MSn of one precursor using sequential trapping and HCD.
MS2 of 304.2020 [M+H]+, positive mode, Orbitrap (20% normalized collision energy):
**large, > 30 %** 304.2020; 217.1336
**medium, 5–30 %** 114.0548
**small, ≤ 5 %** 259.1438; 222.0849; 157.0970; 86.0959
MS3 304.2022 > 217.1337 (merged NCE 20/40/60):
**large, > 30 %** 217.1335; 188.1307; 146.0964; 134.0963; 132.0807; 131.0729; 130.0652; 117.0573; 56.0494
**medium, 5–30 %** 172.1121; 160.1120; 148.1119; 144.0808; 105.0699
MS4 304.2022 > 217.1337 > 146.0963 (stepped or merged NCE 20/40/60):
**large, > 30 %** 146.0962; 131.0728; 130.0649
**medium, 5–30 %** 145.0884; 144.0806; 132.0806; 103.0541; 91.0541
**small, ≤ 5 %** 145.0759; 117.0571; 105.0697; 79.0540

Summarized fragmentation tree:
C17H26N3O2+ -(C4H9NO)-> C13H17N2O+ -(C3H5NO)-> C10H12N+
MolecularFormula:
C17H25N3O2
Best-matching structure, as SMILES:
C1CN(C(=O)N2CCN(c3ccc(C)cc3C)CC2)CCO1
